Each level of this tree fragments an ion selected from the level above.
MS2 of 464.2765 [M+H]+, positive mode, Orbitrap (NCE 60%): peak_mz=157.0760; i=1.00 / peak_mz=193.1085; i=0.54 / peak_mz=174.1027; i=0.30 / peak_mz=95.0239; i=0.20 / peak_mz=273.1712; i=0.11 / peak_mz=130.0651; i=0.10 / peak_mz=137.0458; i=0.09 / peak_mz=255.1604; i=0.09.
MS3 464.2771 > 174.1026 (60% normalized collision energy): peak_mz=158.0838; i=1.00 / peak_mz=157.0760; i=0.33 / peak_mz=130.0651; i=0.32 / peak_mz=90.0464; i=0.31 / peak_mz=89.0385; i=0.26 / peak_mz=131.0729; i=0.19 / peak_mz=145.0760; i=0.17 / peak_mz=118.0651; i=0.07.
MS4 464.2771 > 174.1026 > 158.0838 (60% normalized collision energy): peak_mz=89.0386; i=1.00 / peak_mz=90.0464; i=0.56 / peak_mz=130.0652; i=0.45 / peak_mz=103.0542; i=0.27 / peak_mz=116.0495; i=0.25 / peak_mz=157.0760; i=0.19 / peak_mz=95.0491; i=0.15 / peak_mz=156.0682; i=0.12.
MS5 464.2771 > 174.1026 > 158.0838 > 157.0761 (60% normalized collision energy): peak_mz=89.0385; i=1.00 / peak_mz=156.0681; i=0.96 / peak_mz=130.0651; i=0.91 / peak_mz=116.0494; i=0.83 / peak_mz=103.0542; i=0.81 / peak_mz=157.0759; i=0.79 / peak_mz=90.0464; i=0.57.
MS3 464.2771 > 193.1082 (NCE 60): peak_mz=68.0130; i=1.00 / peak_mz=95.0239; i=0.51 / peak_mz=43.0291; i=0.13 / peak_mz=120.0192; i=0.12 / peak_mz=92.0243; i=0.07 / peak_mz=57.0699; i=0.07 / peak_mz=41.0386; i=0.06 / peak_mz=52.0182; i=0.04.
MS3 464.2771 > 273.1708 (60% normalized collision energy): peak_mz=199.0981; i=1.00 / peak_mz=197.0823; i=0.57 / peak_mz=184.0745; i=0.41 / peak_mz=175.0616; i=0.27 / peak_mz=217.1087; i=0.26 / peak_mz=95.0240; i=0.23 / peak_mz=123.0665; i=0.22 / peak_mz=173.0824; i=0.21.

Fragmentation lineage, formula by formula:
C25H34N7O2+ -(C15H22N4O2)-> C10H12N3+ -(H2N)-> C10H10N2+ -(H)-> C10H9N2+
C25H34N7O2+ -(C16H21N3O)-> C9H13N4O+
C25H34N7O2+ -(C10H13N3O)-> C15H21N4O+
Formula: C25H33N7O2
Smiles: CCCCNc1ncc(C(=O)NCc2ccc(-n3ccnc3)cc2)c(NC2CCC(O)CC2)n1
